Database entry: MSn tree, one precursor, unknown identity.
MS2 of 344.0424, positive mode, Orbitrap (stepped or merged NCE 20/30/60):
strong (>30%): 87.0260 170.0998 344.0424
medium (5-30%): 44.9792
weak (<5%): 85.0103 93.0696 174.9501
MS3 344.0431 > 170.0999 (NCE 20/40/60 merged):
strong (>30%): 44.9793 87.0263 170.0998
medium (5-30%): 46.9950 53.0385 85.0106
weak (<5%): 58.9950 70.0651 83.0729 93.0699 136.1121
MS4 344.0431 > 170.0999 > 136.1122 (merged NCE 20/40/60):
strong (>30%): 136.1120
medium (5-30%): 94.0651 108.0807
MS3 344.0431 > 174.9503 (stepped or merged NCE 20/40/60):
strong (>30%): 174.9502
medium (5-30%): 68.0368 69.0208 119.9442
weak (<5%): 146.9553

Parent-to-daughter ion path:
C13H19BrN3OS+ -(C4H3BrN2O)-> C9H16NS+ -(H2S)-> C9H14N+
C13H19BrN3OS+ -(C9H15NS)-> C4H4BrN2O+
Ion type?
[M+H]+
What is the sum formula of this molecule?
C13H18BrN3OS
Give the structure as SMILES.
Brc1cnc(OC2CCN(C3CCSC3)CC2)nc1
